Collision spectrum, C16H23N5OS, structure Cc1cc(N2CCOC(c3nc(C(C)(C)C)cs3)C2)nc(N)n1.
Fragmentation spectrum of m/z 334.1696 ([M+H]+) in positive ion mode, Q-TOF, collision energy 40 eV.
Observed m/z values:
x=151.099 | i=100 | assignment=C7H11N4+; x=334.170 | i=82 | assignment=C16H24N5OS+; x=179.093 | i=60 | assignment=C8H11N4O+; x=193.109 | i=50 | assignment=C9H13N4O+; x=151.062 | i=36 | assignment=C6H7N4O+; x=318.140 | i=21 | assignment=C15H20N5OS+; x=166.070 | i=15 | assignment=C9H12NS+; x=319.146 | i=11 | assignment=C15H21N5OS+; x=263.134 | i=9 | assignment=C13H19N4S+; x=142.070 | i=8 | assignment=C7H12NS+; x=175.099 | i=6 | assignment=C9H11N4+; x=108.057 | i=5 | assignment=C5H6N3+; x=124.088 | i=5 | assignment=C6H10N3+; x=304.124 | i=4 | assignment=C14H18N5OS+; x=149.083 | i=3 | assignment=C7H9N4+; x=134.072 | i=3 | assignment=C7H8N3+.
Collision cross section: 178.3
